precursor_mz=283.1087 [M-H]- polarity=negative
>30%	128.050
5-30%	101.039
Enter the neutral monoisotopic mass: 284.1161. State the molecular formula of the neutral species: C16H16N2O3. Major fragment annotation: 128.050 C9H6N-. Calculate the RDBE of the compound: 10. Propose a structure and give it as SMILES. O=C(O)CC1CCCN1C(=O)c1cncc2ccccc12. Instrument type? Bruker timsTOF Pro 2. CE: 40 eV. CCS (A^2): 177.7.
